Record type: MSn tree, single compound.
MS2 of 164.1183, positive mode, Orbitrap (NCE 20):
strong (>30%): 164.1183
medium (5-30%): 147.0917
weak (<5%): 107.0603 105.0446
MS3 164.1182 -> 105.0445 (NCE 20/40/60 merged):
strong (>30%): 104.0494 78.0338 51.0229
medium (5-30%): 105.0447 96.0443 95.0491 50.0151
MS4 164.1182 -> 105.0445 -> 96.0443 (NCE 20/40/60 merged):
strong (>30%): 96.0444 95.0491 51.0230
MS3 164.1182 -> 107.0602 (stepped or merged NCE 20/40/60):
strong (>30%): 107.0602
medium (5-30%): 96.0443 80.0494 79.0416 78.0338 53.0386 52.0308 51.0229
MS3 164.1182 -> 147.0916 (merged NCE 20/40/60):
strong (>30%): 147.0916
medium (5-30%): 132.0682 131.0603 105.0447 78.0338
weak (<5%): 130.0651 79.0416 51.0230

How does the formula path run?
C9H14N3+ -(C3H9N)-> C6H5N2+
C9H14N3+ -(C3H7N)-> C6H7N2+
C9H14N3+ -(H3N)-> C9H11N2+
{"adduct": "[M+H]+", "formula": "C9H13N3", "smiles": "NC1CCN(c2cccnc2)C1"}
